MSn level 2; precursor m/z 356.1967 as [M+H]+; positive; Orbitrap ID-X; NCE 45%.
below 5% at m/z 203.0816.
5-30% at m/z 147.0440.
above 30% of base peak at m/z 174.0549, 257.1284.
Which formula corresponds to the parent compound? C20H25N3O3. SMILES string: O=C1c2ccccc2C(=O)N1CCN1CCCC(N2CCCCC2=O)C1. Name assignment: 2-(2-{2-oxo-[1,3'-bipiperidin]-1'-yl}ethyl)-2,3-dihydro-1H-isoindole-1,3-dione.
